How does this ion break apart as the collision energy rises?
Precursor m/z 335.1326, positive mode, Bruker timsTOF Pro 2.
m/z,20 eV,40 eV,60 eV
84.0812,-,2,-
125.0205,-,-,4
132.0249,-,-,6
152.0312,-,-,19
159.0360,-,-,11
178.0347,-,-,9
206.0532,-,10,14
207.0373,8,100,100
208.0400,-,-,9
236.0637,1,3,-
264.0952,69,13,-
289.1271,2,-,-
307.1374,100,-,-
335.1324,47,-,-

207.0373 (C10H5F2N2O+) becomes the base peak at high energy, while 307.1374 (C15H17F2N4O+) holds that role at low energy.
Ionized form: [M+H]+
Which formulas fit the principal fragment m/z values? 307.1374 C15H17F2N4O+; 264.0952 C13H12F2N3O+; 207.0373 C10H5F2N2O+; 206.0532 C10H6F2N3+
Determine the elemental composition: C16H16F2N4O2
Give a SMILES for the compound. CC1C(=O)NCCCN1C(=O)c1ccn(-c2cc(F)cc(F)c2)n1
Name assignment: (3S)-4-[1-(3,5-difluorophenyl)-1H-pyrazole-3-carbonyl]-3-methyl-1,4-diazepan-2-one
